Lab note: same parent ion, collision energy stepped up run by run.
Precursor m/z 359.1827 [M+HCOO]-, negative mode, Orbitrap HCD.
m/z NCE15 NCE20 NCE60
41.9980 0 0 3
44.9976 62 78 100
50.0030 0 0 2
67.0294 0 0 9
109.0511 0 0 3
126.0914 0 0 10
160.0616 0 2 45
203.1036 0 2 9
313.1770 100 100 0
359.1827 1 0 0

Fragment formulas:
313.1770 C16H21N6O-
Molecular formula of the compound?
C16H22N6O
Resolved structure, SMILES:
O=C(NCCNc1ccc(-n2cccn2)nn1)C1CCCCC1
